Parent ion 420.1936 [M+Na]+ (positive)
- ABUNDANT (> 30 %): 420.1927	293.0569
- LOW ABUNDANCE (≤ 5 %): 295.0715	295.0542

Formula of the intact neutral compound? C19H31N3O4S. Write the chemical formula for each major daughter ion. 293.0569 C11H14N2NaO4S+. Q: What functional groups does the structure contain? alcohol, sulfonamide, urea, benzene ring, piperidine. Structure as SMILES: CCC1CCC(C)N(C(=O)NCc2ccccc2S(=O)(=O)N(C)CCO)C1. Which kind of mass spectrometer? Bruker timsTOF Pro 2. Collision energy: 40 eV. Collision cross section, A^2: 197.8.
